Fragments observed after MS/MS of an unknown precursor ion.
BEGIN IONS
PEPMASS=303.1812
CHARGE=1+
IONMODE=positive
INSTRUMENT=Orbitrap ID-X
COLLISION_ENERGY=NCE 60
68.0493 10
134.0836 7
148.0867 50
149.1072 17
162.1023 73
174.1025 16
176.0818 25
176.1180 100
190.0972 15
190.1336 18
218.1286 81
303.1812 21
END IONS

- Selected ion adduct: [M+H]+
- What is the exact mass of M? 302.1743
- Elemental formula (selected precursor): C16H23N4O2+
- Which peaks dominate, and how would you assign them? 218.1286 C12H16N3O+, 176.1180 C10H14N3+, 176.0818 C9H10N3O+, 162.1023 C9H12N3+, 148.0867 C8H10N3+
- Ion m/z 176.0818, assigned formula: C9H10N3O+
- Product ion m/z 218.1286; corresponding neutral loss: C4H7NO
- Which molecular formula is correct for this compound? C16H22N4O2
- What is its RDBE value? 8
- Substructure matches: amide; aniline nitrogen; morpholine; pyrimidine
- Can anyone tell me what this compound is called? N-cyclopropyl-4-(5,6,7,8-tetrahydroquinazolin-4-yl)morpholine-2-carboxamide
- Report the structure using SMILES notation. O=C(NC1CC1)C1CN(c2ncnc3c2CCCC3)CCO1
